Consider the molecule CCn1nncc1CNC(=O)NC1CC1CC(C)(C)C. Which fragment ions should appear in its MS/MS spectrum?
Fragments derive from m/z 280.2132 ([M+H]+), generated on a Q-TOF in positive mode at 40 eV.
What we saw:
high [>30%]: m/z 125.047 [C4H5N4O+], 153.077 [C6H9N4O+]
mid [5-30%]: m/z 82.041 [C3H4N3+]
low [<5%]: m/z 98.072 [C4H8N3+], 99.067 [C3H7N4+], 280.214 [C14H26N5O+]
Collision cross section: 177.4
